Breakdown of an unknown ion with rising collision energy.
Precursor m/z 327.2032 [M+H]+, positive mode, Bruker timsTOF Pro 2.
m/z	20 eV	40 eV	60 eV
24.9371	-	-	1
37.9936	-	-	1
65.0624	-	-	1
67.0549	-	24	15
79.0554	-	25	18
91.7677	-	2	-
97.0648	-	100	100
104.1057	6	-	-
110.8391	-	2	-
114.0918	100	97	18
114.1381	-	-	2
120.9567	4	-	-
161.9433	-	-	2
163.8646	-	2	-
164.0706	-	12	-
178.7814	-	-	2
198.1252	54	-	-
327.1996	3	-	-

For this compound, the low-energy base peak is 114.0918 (C6H12NO+) and the high-energy base peak is 97.0648 (C6H9O+).
Fragments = 198.1252 C9H16N3O2+; 164.0706 C9H10NO2+; 114.0918 C6H12NO+; 97.0648 C6H9O+; 79.0554 C6H7+; 67.0549 C5H7+
Formula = C15H26N4O4
Name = 3-(1-methoxybutan-2-yl)-1-[(3-methyl-1,2,4-oxadiazol-5-yl)(oxan-4-yl)methyl]urea
Smiles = CCC(COC)NC(=O)NC(c1nc(C)no1)C1CCOCC1
